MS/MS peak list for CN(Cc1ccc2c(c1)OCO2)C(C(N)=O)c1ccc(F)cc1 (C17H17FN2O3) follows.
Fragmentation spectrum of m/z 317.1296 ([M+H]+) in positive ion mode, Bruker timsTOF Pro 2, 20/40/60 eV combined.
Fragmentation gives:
above 30% of base peak: m/z 135.0450
5-30%: m/z 77.0388 [C6H5+], 105.0340 [C7H5O+]
below 5%: m/z 79.0544 [C6H7+], 84.0812, 101.0392, 121.0456 [C8H6F+], 141.0519, 162.0593 [C9H7FN2+], 179.0857
